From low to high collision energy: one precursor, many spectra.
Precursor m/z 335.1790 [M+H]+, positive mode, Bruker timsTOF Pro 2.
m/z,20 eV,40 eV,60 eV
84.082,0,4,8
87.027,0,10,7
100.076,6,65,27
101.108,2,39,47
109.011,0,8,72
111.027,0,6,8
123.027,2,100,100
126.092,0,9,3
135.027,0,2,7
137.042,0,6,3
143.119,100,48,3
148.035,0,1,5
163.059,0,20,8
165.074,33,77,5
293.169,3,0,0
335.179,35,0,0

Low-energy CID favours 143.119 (C7H15N2O+), whereas high-energy CID favours 123.027 (C7H7S+).
1. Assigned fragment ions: 165.074 C10H13S+; 163.059 C10H11S+; 143.119 C7H15N2O+; 123.027 C7H7S+; 109.011 C6H5S+; 101.108 C5H13N2+; 100.076 C5H10NO+; 87.027 C4H7S+
2. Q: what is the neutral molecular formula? C18H26N2O2S
3. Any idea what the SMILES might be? CC(=O)N1CCCN(C(=O)C(Sc2ccccc2)C(C)C)CC1
4. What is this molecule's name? 1-(4-acetyl-1,4-diazepan-1-yl)-3-methyl-2-(phenylsulfanyl)butan-1-one
